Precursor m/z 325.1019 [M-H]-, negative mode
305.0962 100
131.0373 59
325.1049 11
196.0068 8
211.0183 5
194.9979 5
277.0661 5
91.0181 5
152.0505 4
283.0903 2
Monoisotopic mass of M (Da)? 326.1100. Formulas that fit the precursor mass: C18H15F5 (-0.7 ppm), C12H24Cl2N4S (-2.1 ppm), C15H19FN2O3S (-2.7 ppm), C12H21Cl2FN4O (+4.7 ppm), C10H19FN4O5S (+9.7 ppm); 63 CHNOPSFCl formulas within 10 ppm. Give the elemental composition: C15H19FN2O3S. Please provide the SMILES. CC(=O)Nc1cc(S(=O)(=O)NC2CC2C2CCC2)ccc1F. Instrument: Bruker timsTOF Pro 2. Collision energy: 20/40/60 eV combined. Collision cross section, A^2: 180.6.
